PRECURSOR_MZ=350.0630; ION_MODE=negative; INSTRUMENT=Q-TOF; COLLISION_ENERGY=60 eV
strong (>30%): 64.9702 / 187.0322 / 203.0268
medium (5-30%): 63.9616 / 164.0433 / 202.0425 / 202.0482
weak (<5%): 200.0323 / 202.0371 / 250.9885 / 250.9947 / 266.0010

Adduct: [M-H]-
Neutral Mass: 351.0696
Precursor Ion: C17H17ClNO3S-
Fragments: 250.9947 C12H8ClO2S-, 187.0322 C12H8Cl-, 64.9702 HO2S-, 63.9616 O2S-
Formula: C17H18ClNO3S
Rdbe: 9
Groups: sulfonamide, benzene ring, aryl chloride
Smiles: O=S(=O)(NCC1CCCO1)c1ccc(-c2ccc(Cl)cc2)cc1
